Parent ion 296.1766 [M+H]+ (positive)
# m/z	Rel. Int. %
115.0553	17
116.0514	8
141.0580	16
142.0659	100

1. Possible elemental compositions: C16H26NO2P (-2.7 ppm), C18H21N3O (+2.9 ppm), C13H21F4N3 (+7.3 ppm), C11H18FN9 (+8.1 ppm); 14 CHNOPSFCl formulas within 10 ppm
2. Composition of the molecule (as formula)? C18H21N3O
3. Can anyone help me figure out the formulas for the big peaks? 142.0659 C10H8N+, 141.0580 C10H7N+
4. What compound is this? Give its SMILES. C=CC1CCN(C(=O)NCc2cccc3cccnc23)CC1
5. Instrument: Bruker timsTOF Pro 2
6. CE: 60 eV
7. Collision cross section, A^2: 172.4
